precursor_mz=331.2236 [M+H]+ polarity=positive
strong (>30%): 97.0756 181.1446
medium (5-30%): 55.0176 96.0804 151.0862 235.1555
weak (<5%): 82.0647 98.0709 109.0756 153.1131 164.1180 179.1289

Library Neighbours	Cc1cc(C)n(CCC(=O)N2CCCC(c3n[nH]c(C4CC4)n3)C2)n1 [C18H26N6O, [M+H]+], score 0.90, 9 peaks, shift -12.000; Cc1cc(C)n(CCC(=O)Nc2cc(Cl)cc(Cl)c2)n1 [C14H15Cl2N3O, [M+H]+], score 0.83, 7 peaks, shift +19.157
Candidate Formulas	C17H26N6O (-1.5 ppm), C9H28ClFN10 (-2.3 ppm), C12H26F4N6 (+2.5 ppm), C16H30N2O5 (+2.6 ppm), C19H35ClS (+4.6 ppm); 9 CHNOPSFCl formulas within 5 ppm
Formula	C17H26N6O
Smiles	CCn1cnnc1C1CCN(C(=O)CCn2nc(C)cc2C)CC1
Name	3-(3,5-DIMETHYL-1H-PYRAZOL-1-YL)-1-[4-(4-ETHYL-4H-1,2,4-TRIAZOL-3-YL)PIPERIDIN-1-YL]PROPAN-1-ONE
Instrument	Orbitrap ID-X
Collision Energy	60% (normalized)
